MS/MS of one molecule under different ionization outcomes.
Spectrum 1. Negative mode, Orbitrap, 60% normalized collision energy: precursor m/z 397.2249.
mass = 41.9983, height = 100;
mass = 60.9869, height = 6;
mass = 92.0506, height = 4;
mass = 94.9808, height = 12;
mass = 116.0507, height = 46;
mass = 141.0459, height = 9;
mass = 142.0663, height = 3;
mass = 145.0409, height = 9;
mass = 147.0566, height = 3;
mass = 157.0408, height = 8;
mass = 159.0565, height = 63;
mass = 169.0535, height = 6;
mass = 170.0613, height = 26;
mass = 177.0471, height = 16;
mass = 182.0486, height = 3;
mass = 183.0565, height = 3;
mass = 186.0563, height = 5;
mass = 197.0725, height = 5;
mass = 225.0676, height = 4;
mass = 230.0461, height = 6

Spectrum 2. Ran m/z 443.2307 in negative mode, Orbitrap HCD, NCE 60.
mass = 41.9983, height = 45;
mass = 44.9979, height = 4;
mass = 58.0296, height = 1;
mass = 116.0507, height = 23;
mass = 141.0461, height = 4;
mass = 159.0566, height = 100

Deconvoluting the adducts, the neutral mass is 398.2322 from 397.2249 as [M-H]-, 398.2325 from 443.2307 as [M+HCOO]-.
{"formula": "C22H30N4O3", "fragments": "from the [M+HCOO]- precursor, 159.0566 C9H7N2O-, 141.0461 C9H5N2-, 116.0507 C8H6N-, 41.9983 CNO-", "smiles": "CC1(O)CCN(C2CCN(C(=O)CCNC(=O)c3cc4ccccc4[nH]3)CC2)C1"}
